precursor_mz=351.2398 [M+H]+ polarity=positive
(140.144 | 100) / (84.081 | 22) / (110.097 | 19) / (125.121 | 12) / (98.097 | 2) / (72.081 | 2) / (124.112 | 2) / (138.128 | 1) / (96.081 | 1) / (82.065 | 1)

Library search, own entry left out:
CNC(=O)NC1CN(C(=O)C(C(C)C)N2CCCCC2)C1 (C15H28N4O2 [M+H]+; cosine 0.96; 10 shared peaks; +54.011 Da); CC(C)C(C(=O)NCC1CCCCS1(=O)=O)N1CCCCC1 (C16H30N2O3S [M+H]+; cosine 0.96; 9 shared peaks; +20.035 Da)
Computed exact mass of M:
350.2318
Formula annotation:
C18H30N4O3
Neutral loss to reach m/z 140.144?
C9H13N3O3
Which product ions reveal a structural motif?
84.081 = tetrahydropyridinium (piperidine type)
Calc. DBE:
6
Annotated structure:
COC1CC(c2nnc(C)o2)N(C(=O)C(C(C)C)N2CCCCC2)C1
MS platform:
Bruker timsTOF Pro 2
Which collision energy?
60 eV
CCS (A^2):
180.7
